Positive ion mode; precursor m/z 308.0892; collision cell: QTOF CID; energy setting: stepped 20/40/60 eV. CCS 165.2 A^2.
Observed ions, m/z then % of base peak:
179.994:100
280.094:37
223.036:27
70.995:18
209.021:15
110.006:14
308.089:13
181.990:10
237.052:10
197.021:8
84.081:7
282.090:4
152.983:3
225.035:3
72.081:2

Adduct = [M+H]+
Formula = C14H17N3OS2
Smiles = CC1C(=O)NCCCN1Cc1csc(-c2ccsc2)n1
